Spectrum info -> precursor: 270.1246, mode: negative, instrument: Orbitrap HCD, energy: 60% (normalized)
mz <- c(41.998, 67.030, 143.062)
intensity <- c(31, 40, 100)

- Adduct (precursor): [M-H]-
- Molecular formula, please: C15H17N3O2
- Which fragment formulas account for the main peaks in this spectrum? 143.062 C9H7N2-; 67.030 C3H3N2-; 41.998 CNO-
- Groups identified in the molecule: amide, alcohol, benzene ring, imidazole
- Annotated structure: CC(NC(=O)C1(O)CC1)c1ccc(-n2ccnc2)cc1
